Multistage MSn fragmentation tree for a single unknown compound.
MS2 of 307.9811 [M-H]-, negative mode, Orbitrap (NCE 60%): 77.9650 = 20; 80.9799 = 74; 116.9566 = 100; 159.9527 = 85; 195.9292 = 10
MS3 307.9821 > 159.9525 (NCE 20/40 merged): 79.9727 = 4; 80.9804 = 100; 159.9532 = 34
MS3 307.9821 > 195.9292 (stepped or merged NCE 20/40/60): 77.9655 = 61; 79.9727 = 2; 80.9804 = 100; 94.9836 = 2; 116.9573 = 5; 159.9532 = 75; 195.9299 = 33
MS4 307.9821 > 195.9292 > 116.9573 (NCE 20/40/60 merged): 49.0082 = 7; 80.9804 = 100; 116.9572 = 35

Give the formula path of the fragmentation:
C10H11ClNO4S2- -(C6H9ClO2)-> C4H2NO2S2-
C10H11ClNO4S2- -(C6H8O2)-> C4H3ClNO2S2- -(HNO2S)-> C4H2ClS-
Which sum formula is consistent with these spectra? C10H12ClNO4S2. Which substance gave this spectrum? 1-(5-chlorothiophene-2-sulfonamido)cyclopentane-1-carboxylic acid. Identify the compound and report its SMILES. O=C(O)C1(NS(=O)(=O)c2ccc(Cl)s2)CCCC1.
